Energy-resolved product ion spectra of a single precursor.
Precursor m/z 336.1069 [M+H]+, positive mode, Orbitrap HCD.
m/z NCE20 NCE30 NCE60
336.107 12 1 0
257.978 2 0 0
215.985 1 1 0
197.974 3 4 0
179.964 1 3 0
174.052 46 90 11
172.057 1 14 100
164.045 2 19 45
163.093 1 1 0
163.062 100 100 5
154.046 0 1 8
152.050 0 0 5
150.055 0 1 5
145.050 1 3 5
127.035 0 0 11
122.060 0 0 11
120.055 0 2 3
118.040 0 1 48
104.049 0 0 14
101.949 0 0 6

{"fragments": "174.052 C8H7F3N+; 163.062 C7H7N4O+; 118.040 C6H4N3+; 104.049 C7H6N+", "formula": "C15H12F3N5O", "smiles": "c1cc(C(C)NC(=O)c2ccnc3ccnn23)cnc1C(F)(F)F"}
